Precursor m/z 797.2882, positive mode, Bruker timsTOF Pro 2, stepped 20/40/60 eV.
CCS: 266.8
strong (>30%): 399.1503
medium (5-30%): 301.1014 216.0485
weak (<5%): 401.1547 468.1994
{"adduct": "[2M+H]+", "neutral_mass": "398.1413", "formula": "C20H22N4O3S", "groups": "amide; alcohol; benzene ring; pyrrolidine; thiazole", "smiles": "CCc1nnc(C2CC(O)CN2C(=O)c2csc(CCc3ccccc3)n2)o1"}
